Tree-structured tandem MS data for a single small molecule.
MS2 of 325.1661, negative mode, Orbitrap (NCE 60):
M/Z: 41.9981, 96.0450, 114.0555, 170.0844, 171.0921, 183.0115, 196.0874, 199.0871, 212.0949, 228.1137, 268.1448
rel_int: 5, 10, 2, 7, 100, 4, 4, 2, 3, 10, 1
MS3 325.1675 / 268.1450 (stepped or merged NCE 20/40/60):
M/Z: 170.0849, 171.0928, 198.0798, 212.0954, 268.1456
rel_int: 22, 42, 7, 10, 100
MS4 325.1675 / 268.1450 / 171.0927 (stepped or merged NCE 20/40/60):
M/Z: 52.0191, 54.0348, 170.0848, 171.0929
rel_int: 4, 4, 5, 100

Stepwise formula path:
C18H21N4O2-, minus C2H3NO gives C16H18N3O-, minus C5H7NO gives C11H11N2-
Adduct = [M-H]-
Formula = C18H22N4O2
Smiles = Cc1cccc(-c2nc(C(=O)N3CC(=O)N(C)C(C)C3)c(C)[nH]2)c1
